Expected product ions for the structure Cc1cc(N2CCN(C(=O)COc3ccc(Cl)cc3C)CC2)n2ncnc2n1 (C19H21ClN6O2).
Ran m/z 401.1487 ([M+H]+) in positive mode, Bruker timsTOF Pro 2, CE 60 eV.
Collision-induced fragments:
107.048 [6][C7H7O+] 108.056 [10] 109.051 [6] 120.056 [5] 133.052 [2][C6H5N4+] 134.059 [14][C8H8NO+] 148.075 [37][C9H10NO+] 150.079 [4] 162.078 [100][C7H8N5+] 174.078 [6][C8H8N5+] 175.085 [3] 176.094 [15][C8H10N5+] 217.120 [4][C10H13N6+]
